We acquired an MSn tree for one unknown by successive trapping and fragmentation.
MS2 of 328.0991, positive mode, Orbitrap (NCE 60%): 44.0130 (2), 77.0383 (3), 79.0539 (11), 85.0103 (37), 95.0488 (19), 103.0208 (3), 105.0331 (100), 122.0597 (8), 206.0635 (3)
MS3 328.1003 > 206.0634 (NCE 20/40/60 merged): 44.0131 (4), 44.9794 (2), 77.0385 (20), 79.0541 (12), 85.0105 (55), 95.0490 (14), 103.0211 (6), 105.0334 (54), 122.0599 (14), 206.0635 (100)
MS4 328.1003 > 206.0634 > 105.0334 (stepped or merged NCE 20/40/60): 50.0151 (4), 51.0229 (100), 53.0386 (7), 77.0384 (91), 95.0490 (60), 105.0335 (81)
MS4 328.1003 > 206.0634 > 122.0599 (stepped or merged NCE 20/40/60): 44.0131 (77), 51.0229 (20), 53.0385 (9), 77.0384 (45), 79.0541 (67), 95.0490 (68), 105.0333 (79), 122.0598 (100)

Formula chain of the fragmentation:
C18H18NO3S+ -(C7H6O2)-> C11H12NOS+ -(C4H7NS)-> C7H5O+
C18H18NO3S+ -(C7H6O2)-> C11H12NOS+ -(C4H4S)-> C7H8NO+
Q: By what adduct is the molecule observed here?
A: [M+H]+
Q: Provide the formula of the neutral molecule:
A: C18H17NO3S
Q: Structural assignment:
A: C(=O)(NC1CSCC1OC(=O)c1ccccc1)c1ccccc1
